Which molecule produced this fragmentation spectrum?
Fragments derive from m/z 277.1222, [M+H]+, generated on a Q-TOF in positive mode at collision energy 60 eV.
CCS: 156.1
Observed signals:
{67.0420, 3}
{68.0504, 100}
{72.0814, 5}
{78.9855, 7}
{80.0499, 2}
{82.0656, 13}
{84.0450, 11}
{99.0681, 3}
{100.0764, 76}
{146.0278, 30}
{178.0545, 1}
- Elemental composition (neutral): C11H20N2O4S
- Proposed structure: COC1CC(C(=O)N2CCCC2)N(S(C)(=O)=O)C1
